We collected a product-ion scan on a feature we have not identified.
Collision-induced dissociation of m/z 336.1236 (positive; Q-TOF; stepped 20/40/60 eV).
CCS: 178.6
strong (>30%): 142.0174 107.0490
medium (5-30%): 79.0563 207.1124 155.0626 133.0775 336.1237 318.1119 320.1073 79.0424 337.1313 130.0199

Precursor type [M+H]+; M(neutral) = 336.1236 - 1.0073 = 335.1163 Da.
Formula: C15H18ClN5O2, +4.2 ppm, RDBE 9 (one of 66 candidates at 10 ppm).
Going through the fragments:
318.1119 C15H17ClN5O+, loss of water (H2O)
207.1124 C11H15N2O2+, loss of C4H4ClN3
142.0174 C5H5ClN3+, loss of C10H14N2O2
79.0563 C6H7+, loss of C9H12ClN5O2
79.0424 C5H5N+, loss of C10H14ClN4O2
Structural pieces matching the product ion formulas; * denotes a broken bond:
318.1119 *C1CC(c2nc(C3CC3)no2)CC1CNc1ncc(Cl)cn1
207.1124 *CC1CC(c2nc(C3CC3)no2)CC1O
142.0174 *CNc1ncc(Cl)cn1
ID: OC1CC(c2nc(C3CC3)no2)CC1CNc1ncc(Cl)cn1  FORMULA: C15H18ClN5O2
Stereo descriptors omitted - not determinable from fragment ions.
